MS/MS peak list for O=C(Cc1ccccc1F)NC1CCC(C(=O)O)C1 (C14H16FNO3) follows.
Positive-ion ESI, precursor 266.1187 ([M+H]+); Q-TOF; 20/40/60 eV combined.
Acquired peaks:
strong (>30%): 112.0765 [C6H10NO+] 109.0456 [C7H6F+]
medium (5-30%): 130.0870 [C6H12NO2+] 83.0295 266.1189 [C14H17FNO3+]
weak (<5%): 69.0703 [C5H9+] 154.0675 [C8H9FNO+] 220.1142 [C13H15FNO+]
Collision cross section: 156.9
